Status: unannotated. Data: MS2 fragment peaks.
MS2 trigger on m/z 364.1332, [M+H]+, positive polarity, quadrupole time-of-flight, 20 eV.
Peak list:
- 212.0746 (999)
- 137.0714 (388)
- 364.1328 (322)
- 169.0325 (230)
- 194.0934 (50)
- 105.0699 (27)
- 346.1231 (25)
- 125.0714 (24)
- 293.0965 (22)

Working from [M+H]+: M = 364.1332 - 1.0073 = 363.1259 Da.
Taking C17H21N3O4S from the 93 candidates at 10 ppm (+1.8 ppm error, RDBE 9).
Main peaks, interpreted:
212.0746 C10H14NO2S+, loss of C7H8N2O2
194.0934 C9H12N3O2+, loss of C8H10O2S
169.0325 C8H9O2S+, loss of C9H13N3O2
137.0714 C7H9N2O+, loss of C10H13NO3S
The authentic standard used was N-(2-hydroxy-6-methylpyridin-3-yl)-2-(N-methyl-3,4-dimethylbenzenesulfonamido)acetamide, C17H21N3O4S, SMILES Cc1ccc(NC(=O)CN(C)S(=O)(=O)c2ccc(C)c(C)c2)c(O)n1.
